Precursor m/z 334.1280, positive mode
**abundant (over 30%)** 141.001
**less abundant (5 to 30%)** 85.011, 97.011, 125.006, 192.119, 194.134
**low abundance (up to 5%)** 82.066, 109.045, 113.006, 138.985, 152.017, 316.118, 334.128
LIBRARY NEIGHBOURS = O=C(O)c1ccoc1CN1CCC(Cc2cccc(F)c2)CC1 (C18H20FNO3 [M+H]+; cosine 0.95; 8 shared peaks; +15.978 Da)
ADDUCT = [M+H]+
NEUTRAL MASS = 333.1199
FORMULA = C18H20FNO2S
NEUTRAL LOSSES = H2O (water) to 316.118
SMILES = O=C(O)c1sccc1CN1CCC(Cc2ccccc2F)CC1
NAME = 3-({4-[(2-fluorophenyl)methyl]piperidin-1-yl}methyl)thiophene-2-carboxylic acid
INSTRUMENT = Bruker timsTOF Pro 2
COLLISION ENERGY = 40 eV
CCS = 178.6
